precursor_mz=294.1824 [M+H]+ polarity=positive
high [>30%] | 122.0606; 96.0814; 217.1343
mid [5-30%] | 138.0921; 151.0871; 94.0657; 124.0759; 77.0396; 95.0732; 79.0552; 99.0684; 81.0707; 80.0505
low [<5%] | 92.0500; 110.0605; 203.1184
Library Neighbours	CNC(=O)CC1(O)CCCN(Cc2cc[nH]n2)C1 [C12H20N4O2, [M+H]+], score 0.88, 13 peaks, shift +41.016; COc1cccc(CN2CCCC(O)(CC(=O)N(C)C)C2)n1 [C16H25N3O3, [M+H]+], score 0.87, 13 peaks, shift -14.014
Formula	C15H23N3O3
Fragments	217.1343 C13H17N2O+, 151.0871 C8H11N2O+, 138.0921 C8H12NO+, 122.0606 C7H8NO+, 96.0814 C6H10N+
Smiles	CNC(=O)CC1(O)CCCN(Cc2cccc(OC)n2)C1
Instrument	Bruker timsTOF Pro 2
Collision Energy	40 eV
Ccs	166.6
